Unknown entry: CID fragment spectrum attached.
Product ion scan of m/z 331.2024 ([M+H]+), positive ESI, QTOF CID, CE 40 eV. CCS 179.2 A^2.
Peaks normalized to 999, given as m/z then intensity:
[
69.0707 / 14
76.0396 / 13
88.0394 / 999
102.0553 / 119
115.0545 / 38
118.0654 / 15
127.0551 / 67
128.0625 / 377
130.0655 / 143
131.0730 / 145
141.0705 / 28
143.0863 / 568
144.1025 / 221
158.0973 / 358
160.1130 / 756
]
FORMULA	C19H26N2O3
SMILES	COC(=O)NC(CC(C)C)C(=O)N1Cc2ccccc2C2(CC2)C1
